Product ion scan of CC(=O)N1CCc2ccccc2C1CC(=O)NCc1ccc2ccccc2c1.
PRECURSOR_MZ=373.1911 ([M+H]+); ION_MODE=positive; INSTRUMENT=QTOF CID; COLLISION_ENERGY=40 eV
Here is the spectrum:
```
[132.081,100] C9H10N+
[174.092,28] C11H12NO+
[141.070,11] C11H9+
```
Ion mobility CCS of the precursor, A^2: 196.0
